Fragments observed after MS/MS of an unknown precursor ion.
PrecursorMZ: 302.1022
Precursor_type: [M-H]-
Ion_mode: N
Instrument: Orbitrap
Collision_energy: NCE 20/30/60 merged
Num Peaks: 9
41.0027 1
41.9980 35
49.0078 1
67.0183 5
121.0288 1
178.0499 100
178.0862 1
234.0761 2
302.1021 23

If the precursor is [M-H]-, then M = 302.1022 + 1.0073 = 303.1095 Da.
Accurate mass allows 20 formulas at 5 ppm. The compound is C16H17NO5 (-3.9 ppm, 9 rings plus double bonds).
Top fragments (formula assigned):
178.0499 C9H8NO3-, loss of C7H8O2
67.0183 C4H3O-, loss of C12H13NO4
41.9980 CNO-, loss of C15H16O4; cyanate
Assign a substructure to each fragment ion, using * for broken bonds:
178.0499 *NC(=O)c1ccc(C(=O)OC)cc1
67.0183 *c1ccco1
The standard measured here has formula C16H17NO5 and structure COC(=O)c1ccc(C(=O)NCCC(O)c2ccco2)cc1.
